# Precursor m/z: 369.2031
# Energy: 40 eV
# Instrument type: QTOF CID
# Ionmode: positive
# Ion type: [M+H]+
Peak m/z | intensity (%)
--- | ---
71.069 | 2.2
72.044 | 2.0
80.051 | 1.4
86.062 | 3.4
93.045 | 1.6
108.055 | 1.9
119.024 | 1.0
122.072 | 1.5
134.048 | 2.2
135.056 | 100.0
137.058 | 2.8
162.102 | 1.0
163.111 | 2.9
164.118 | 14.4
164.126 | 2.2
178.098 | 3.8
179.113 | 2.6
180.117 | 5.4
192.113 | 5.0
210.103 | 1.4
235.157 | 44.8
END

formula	C19H24N6O2
smiles	Cc1ccc(NC(=O)N2CCOC(c3ccnc(N4CCCC4)n3)C2)cn1
